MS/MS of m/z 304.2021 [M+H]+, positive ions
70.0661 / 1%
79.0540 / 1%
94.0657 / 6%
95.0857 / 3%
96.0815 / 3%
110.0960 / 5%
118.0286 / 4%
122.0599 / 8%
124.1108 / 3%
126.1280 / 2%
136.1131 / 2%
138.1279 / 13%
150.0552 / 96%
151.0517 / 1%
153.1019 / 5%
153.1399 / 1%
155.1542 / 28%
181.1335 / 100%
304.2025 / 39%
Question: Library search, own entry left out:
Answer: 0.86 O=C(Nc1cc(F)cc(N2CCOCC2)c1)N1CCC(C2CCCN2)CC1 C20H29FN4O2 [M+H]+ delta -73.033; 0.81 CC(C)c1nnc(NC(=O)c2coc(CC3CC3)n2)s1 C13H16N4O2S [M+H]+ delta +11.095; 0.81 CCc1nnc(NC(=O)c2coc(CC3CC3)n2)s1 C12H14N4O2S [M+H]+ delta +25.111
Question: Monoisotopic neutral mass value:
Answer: 303.1947
Question: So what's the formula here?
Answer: C17H25N3O2
Question: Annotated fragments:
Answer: 181.1335 C10H17N2O+, 155.1542 C9H19N2+, 153.1019 C8H13N2O+, 150.0552 C8H8NO2+, 138.1279 C9H16N+, 122.0599 C7H8NO+, 110.0960 C7H12N+, 94.0657 C6H8N+
Question: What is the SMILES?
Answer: C1CC2(CCN(C)CC2)CN1C(=O)Cc1ccnc(OC)c1
Question: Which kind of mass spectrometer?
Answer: Bruker timsTOF Pro 2
Question: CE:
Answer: 40 eV
Question: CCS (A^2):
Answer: 182.3
